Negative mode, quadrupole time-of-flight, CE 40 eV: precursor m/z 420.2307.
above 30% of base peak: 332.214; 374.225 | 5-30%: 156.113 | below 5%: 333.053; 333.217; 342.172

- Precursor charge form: [M+HCOO]-
- Which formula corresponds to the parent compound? C21H30FN3O2
- Candidate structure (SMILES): CC(=O)N1CCC(NC(=O)CN2CCCC(c3ccc(F)cc3)CC2)CC1
